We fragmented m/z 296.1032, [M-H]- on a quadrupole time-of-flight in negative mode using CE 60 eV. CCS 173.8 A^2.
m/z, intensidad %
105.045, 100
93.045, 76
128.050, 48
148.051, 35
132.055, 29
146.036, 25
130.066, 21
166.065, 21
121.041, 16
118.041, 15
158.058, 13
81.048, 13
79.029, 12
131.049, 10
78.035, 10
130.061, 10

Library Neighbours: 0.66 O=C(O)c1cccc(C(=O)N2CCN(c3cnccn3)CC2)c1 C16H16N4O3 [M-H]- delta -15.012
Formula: C16H15N3O3
Name: 2-(5-methylpyrazine-2-carbonyl)-1,2,3,4-tetrahydroisoquinoline-3-carboxylic acid
Smiles: Cc1cnc(C(=O)N2Cc3ccccc3CC2C(=O)O)cn1
